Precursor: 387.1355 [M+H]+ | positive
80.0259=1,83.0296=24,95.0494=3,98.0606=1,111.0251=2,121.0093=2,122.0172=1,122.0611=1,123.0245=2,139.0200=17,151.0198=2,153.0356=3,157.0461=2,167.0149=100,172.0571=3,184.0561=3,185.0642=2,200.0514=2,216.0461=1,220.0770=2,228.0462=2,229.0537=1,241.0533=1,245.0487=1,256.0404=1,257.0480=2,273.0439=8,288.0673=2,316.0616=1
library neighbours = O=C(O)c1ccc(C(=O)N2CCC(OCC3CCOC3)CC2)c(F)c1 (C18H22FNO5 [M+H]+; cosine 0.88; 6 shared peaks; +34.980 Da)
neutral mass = 386.1278
formula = C20H19FN2O5
fragments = 167.0149 C8H4FO3+; 153.0356 C8H6FO2+; 139.0200 C7H4FO2+
groups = carboxylic acid; amide; methoxy; benzene ring; pyrrolidine; aryl fluoride
smiles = COc1ccc(C(=O)N2CCCC2)cc1NC(=O)c1ccc(C(=O)O)cc1F
name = 3-fluoro-4-{[2-methoxy-5-(pyrrolidine-1-carbonyl)phenyl]carbamoyl}benzoic acid
instrument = Bruker timsTOF Pro 2
collision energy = 60 eV
ccs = 196.7
